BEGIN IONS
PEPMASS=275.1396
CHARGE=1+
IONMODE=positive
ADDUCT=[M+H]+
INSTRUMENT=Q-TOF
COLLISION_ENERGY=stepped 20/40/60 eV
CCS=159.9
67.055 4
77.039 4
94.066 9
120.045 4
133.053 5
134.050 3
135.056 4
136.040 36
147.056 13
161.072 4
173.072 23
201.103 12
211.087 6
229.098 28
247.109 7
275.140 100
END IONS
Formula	C15H18N2O3
Groups	ester; benzene ring; piperidine
Smiles	CCOC(=O)C1CCCN(c2nc3ccccc3o2)C1
